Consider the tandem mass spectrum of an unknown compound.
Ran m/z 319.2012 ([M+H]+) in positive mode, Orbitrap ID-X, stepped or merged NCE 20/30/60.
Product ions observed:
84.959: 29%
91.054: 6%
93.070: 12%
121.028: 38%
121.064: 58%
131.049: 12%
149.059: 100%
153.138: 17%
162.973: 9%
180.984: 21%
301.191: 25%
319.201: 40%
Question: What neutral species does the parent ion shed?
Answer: H2O (water) to 301.191
Question: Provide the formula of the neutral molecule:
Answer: C18H26N2O3
Question: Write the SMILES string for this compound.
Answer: CC(C)(C)OC(=O)N1CCC(C(=O)NCc2ccccc2)CC1
Question: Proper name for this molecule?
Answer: N-BENZYL 1-BOC-PIPERIDINE-4-CARBOXAMIDE
